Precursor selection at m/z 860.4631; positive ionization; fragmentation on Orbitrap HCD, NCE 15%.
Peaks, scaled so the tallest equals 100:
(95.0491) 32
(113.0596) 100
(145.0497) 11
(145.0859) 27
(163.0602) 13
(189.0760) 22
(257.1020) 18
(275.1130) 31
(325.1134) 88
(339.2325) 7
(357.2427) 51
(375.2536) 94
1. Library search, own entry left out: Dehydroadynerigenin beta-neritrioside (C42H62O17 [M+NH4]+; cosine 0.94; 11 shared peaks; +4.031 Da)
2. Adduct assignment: [M+NH4]+
3. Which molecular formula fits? C42H66O17
4. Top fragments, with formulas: 375.2536 C23H35O4+; 357.2427 C23H33O3+; 325.1134 C12H21O10+; 113.0596 C6H9O2+; 95.0491 C6H7O+
5. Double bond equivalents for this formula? 10
6. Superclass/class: Steroids and steroid derivatives / Steroid lactones
7. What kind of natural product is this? Terpenoids; Steroids; Cardenolides
8. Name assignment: Echujin
9. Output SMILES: COC1CC(OC2CCC3(C)C(CCC4C3CCC3(C)C(C5=CC(=O)OC5)CCC43O)C2)OC(C)C1OC1OC(COC2OC(CO)C(O)C(O)C2O)C(O)C(O)C1O
